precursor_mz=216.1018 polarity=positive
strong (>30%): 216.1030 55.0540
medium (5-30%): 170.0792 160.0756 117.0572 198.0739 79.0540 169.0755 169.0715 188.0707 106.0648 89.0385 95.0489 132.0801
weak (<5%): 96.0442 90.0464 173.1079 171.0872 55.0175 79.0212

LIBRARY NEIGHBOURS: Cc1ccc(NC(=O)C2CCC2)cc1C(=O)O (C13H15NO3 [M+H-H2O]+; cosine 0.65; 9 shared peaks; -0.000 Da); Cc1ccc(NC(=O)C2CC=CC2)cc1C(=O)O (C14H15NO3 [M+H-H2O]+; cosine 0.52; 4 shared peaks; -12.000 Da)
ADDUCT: [M+H-H2O]+
NEUTRAL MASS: 233.1052
FORMULA: C13H15NO3
NAME: 3-[(cyclobutylcarbonyl)amino]-4-methylbenzoic acid
SMILES: Cc1ccc(C(=O)O)cc1NC(=O)C1CCC1
INSTRUMENT: Orbitrap ID-X, MSn scans merged into one pseudo-MS2
COLLISION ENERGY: NCE 20/40/45/60 merged
